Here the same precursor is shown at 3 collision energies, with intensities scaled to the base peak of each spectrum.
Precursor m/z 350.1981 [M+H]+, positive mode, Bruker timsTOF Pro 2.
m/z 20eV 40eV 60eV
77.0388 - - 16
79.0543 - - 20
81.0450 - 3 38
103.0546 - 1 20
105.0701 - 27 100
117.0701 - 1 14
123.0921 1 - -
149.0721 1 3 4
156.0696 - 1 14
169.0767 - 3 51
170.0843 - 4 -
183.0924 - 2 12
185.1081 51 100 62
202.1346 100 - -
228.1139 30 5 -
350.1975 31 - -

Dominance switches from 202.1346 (C12H16N3+) to 105.0701 (C8H9+) across the collision energy range.
Question: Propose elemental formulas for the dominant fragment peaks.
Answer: 228.1139 C13H14N3O+; 202.1346 C12H16N3+; 185.1081 C12H13N2+; 183.0924 C12H11N2+; 169.0767 C11H9N2+; 105.0701 C8H9+; 103.0546 C8H7+; 81.0450 C4H5N2+
Question: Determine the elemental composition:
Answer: C20H23N5O
Question: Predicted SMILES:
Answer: CC(NC(=O)NCc1nccn1CCc1ccccc1)c1ccncc1
